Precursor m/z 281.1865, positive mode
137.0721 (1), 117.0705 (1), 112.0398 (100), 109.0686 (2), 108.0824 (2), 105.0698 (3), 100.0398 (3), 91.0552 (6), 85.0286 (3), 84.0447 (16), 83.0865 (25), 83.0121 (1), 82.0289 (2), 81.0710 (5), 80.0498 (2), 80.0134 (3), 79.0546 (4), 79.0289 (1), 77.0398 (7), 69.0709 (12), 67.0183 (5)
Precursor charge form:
[M+H]+
Possible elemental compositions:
C15H24N2O3 (+1.9 ppm), C10H25ClN6O (+4.9 ppm), C9H25N6O2P (+5.6 ppm); 12 CHNOPSFCl formulas within 10 ppm
Which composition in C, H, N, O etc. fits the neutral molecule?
C15H24N2O3
Unsaturation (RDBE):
5
Give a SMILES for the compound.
COc1cc(CNC(=O)C2CC(C)CC(C)(C)C2)on1
Substance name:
N-[(3-methoxy-1,2-oxazol-5-yl)methyl]-3,3,5-trimethylcyclohexane-1-carboxamide
Instrument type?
Bruker timsTOF Pro 2
Collision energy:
60 eV
CCS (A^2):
174.2
